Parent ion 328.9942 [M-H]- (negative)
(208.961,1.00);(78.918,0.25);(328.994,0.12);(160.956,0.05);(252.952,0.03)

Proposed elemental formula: C15H11BrN2O2. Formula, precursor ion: C15H10BrN2O2-. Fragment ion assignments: 208.961 C9H6BrO-, 78.918 Br-. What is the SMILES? Cc1c(C(=O)Nc2cccnc2)oc2ccc(Br)cc12. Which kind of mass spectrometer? Orbitrap ID-X. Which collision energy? 30% (normalized).
